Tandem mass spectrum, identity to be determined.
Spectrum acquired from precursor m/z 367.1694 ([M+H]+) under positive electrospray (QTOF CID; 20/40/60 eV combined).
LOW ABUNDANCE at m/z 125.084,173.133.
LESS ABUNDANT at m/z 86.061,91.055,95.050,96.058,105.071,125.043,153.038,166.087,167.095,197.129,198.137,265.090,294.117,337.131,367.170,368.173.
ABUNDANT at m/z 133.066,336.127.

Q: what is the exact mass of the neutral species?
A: 366.1613
Q: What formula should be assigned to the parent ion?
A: C18H27N2O4S+
Q: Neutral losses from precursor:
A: CH5N (methylamine) to 336.127
Q: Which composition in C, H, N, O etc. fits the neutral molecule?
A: C18H26N2O4S
Q: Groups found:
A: amide; sulfone; benzene ring
Q: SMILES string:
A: CNC(=O)CCNC(=O)C1(S(=O)(=O)c2cc(C)ccc2C)CCCC1
